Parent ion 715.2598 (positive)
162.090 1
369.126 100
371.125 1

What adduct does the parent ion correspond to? [2M+Na]+
Neutral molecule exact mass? 346.1351
Give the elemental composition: C18H22N2O3S
Substructures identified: carboxylic acid, amide, benzene ring, piperidine, thiazole
Structural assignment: O=C(O)CCC1CCCCN1C(=O)CCc1nc2ccccc2s1
Record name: 3-{1-[3-(1,3-benzothiazol-2-yl)propanoyl]piperidin-2-yl}propanoic acid
Instrument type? Bruker timsTOF Pro 2
Collision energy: 20/40/60 eV combined
CCS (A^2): 250.8
